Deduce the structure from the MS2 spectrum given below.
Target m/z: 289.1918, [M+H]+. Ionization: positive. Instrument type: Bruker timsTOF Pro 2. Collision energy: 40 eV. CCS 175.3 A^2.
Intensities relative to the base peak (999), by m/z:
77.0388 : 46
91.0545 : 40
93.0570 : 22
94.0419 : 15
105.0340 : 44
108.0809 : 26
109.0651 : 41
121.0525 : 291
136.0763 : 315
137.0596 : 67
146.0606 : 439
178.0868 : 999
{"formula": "C17H24N2O2", "smiles": "COc1ccc(CNC2CC3CCC2C3)cc1NC(C)=O"}
